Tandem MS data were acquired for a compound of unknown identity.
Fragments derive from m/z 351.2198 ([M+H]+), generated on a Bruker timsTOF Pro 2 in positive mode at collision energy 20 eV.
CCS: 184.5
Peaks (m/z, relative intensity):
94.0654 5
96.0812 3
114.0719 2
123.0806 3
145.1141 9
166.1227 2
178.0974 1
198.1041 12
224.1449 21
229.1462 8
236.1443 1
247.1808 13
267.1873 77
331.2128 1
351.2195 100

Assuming [M+H]+, what neutral mass results? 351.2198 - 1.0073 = 350.2125 Da.
Mass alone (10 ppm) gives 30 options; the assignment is C18H27FN4O2, error +2.1 ppm, RDBE 7.
Explained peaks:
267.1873 C15H24FN2O+, loss of C3H4N2O
247.1808 C15H23N2O+, loss of C3H5FN2O
229.1462 C10H18FN4O+, loss of C8H10O
224.1449 C13H19FNO+, loss of C5H9N3O
198.1041 C9H13FN3O+, loss of C9H15NO
145.1141 C7H14FN2+, loss of C11H14N2O2
94.0654 C6H8N+, loss of C12H20FN3O2
Fragments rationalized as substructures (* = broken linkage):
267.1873 *CN1CC(F)CC1CN(C)C(=O)CC1=CCCCC1
247.1808 *CN1CC(*)CC1CN(C)C(=O)CC1=CCCCC1
229.1462 *N(C)CC1CC(F)CN1Cc1noc(C)n1
224.1449 *C(F)CC(*)CN(C)C(=O)CC1=CCCCC1
Pretty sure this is Cc1nc(CN2CC(F)CC2CN(C)C(=O)CC2=CCCCC2)no1 - formula checks out as C18H27FN4O2.
Stereochemistry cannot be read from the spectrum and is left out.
